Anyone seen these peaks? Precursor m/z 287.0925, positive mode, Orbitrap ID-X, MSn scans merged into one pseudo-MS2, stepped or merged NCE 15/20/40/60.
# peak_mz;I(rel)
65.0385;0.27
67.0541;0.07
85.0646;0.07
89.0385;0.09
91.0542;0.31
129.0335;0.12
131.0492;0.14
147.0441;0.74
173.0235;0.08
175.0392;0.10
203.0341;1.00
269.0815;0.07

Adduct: [M+H]+
Neutral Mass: 286.0841
Formula: C16H14O5
Fragments: 203.0341 C11H7O4+, 175.0392 C10H7O3+, 173.0235 C10H5O3+, 67.0541 C5H7+, 65.0385 C5H5+
Class: Phenylpropanoids and polyketides > Coumarins and derivatives > Furanocoumarins
Name: Heraclenin
Smiles: c12ccc(=O)oc1c(OCC1OC1(C)C)c1occc1c2
Main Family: Apiaceae
